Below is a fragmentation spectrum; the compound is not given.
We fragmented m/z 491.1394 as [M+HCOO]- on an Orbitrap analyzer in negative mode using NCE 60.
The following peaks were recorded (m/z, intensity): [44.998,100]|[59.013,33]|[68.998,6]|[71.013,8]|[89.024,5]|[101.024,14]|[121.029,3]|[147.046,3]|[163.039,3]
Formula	C19H26O12
Smiles	COC(=O)C1=COC(OC2OC(CO)C(O)C(O)C2O)C2C(COC(C)=O)=CC(O)C12
Name	Daphylloside
Reported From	Galium mollugo, Oldenlandia herbacea, Galium macedonicum, among others
